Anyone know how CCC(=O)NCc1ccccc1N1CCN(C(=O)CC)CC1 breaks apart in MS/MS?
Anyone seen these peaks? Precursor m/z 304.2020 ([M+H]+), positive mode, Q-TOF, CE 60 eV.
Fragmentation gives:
5 to 30%: 132.078 | over 30%: 91.055 [C7H7+]; 117.058 [C8H7N+]; 118.066 [C8H8N+]; 120.082 [C8H10N+]; 130.066 [C9H8N+]; 131.074 [C9H9N+]; 146.098 [C10H12N+]
Collision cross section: 174.0
